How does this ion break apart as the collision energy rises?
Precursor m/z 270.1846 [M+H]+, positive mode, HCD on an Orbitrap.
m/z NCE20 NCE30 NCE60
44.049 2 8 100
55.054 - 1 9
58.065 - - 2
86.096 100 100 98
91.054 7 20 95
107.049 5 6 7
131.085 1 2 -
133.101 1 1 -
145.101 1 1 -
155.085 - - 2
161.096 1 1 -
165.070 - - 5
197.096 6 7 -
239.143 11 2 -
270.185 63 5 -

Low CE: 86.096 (C5H12N+) most intense. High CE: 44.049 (C2H6N+) most intense.
- Identify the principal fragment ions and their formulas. 239.143 C17H19O+, 91.054 C7H7+, 86.096 C5H12N+, 44.049 C2H6N+
- Molecular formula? C18H23NO
- Class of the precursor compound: Benzene and substituted derivatives / Diphenylmethanes
- Translate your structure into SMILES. CNCCCCOc1ccccc1Cc1ccccc1
- Best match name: Bifemelane
